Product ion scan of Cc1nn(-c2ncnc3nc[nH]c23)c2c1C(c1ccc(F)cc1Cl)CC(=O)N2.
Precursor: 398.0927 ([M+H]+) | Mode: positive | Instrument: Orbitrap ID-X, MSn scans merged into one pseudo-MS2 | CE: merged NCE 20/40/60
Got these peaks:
| Peak m/z | Intensity % |
| --- | --- |
| 135.0540 | 100 |
| 242.0788 | 98 |
| 320.1059 | 74 |
| 202.0777 | 73 |
| 108.0430 | 73 |
| 398.0928 | 68 |
| 136.0618 | 57 |
| 134.0401 | 34 |
